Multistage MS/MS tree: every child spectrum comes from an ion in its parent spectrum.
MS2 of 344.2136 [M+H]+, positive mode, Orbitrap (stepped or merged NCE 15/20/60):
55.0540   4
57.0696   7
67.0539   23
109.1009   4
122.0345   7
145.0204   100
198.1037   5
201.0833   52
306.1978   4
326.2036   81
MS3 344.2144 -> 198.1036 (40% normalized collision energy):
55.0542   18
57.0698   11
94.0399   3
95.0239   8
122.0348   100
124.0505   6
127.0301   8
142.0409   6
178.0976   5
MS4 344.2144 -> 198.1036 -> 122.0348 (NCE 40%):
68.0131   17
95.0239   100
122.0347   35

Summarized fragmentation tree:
C17H28F2N3O2+ -(C8H15FO)-> C9H13FN3O+
Empirical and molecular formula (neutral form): C17H27F2N3O2. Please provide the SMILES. C(NC(=O)c1cnn(CC(C)C)c1C(F)F)C1(O)CCCCCC1.
